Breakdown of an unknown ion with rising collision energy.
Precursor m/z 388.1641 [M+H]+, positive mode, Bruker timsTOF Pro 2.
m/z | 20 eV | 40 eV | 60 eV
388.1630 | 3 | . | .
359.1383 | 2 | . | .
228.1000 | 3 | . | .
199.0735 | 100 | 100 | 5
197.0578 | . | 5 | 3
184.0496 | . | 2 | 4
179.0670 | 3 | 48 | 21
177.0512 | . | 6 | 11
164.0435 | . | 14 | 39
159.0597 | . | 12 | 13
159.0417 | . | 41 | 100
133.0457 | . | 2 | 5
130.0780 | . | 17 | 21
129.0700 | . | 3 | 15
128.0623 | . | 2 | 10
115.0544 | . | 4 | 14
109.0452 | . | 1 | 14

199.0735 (C11H10F3+) rules the low-energy spectrum, and 159.0417 (C8H6F3+) rules the high-energy one.
FRAGMENTS	199.0735 C11H10F3+; 179.0670 C11H9F2+; 177.0512 C11H7F2+; 159.0597 C11H8F+; 159.0417 C8H6F3+; 129.0700 C10H9+; 109.0452 C7H6F+
FORMULA	C21H20F3N3O
SMILES	FC(F)(F)c1cccc(C(NCc2nc(Cc3ccccc3)no2)C2CC2)c1
